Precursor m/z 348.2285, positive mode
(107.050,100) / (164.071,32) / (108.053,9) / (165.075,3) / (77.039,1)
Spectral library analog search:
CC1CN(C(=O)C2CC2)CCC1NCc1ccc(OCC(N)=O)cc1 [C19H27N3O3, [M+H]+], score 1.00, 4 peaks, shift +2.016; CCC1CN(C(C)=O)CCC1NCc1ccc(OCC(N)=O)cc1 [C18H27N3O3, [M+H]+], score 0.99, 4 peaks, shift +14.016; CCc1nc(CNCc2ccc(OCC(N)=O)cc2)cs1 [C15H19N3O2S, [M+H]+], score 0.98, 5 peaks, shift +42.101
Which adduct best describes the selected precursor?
[M+H]+
Molecule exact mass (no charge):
347.2209
Formula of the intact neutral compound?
C19H29N3O3
List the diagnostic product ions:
107.050 = hydroxybenzyl
Top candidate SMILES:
C(=O)(C(C)C)N1CCC(NCc2ccc(OCC(N)=O)cc2)C(C)C1
Instrument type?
Bruker timsTOF Pro 2
Collision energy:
40 eV
Collision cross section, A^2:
186.2
